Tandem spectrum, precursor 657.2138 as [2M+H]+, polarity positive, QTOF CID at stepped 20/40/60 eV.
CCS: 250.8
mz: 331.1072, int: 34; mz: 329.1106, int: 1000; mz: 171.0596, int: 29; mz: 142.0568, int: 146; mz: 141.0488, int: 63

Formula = C13H20N4O2S2
Fragments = 141.0488 C6H9N2S+
Smiles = CCc1nc(NS(=O)(=O)c2cn(CC(C)C)cn2)sc1C
